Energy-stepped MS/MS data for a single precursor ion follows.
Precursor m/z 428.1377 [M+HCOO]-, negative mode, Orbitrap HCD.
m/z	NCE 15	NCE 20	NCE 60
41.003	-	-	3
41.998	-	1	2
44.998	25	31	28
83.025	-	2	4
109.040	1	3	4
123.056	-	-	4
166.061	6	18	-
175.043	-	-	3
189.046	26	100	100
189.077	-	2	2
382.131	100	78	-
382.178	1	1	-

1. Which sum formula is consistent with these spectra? C19H18FN5O3
2. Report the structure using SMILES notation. Cc1cc(=O)n(CC(=O)NCCn2nc(-c3ccc(F)cc3)ccc2=O)cn1
